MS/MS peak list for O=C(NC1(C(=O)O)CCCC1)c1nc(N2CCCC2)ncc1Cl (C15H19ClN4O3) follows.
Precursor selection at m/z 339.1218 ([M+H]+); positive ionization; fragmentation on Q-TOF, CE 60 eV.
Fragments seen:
big peaks [30-100%] | 140.001	182.048
mid-size peaks [5-30%] | 85.980	112.990	128.002	153.022
small peaks [0-5%] | 87.995	97.077	100.991	139.006	142.017	147.080	167.013
Collision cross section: 180.1
